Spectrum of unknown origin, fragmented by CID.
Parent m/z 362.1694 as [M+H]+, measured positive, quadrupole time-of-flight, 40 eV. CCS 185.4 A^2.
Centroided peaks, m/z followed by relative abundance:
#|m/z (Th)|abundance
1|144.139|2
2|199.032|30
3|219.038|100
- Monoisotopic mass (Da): 361.1613
- What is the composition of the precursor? C16H23F3N3O3+
- What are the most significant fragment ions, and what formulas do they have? 219.038 C8H6F3N2O2+, 199.032 C8H5F2N2O2+
- What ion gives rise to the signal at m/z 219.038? C8H6F3N2O2+
- What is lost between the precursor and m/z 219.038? C8H17NO
- Top-ranked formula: C16H22F3N3O3
- Compute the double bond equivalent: 6
- Annotated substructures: methoxy, urea, pyridine, morpholine, trifluoromethyl
- Connectivity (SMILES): COc1cc(C(F)(F)F)ncc1NC(=O)N1CCOCC1CC(C)C
